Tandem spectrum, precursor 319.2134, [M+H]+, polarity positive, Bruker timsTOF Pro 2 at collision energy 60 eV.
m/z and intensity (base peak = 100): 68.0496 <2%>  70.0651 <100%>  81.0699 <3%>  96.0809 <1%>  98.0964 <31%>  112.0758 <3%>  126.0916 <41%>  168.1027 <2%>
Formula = C17H26N4O2
Smiles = C(=O)(C1CCCN1C(C)=O)N1CCCCC1Cn1cc(C)cn1
